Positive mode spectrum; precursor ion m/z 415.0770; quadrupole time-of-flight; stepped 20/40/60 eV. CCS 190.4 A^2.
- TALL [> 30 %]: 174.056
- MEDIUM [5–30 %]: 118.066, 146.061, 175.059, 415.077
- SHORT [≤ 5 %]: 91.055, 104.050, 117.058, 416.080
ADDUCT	[M+H]+
NEUTRAL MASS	414.0691
FORMULA	C19H19BrN4O2
FRAGMENTS	174.056 C10H8NO2+; 146.061 C9H8NO+; 118.066 C8H8N+
DIAGNOSTIC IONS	91.055 = benzyl/tropylium
SMILES	O=C1CCc2cc(C(=O)N3CCN(c4ccc(Br)cn4)CC3)ccc2N1
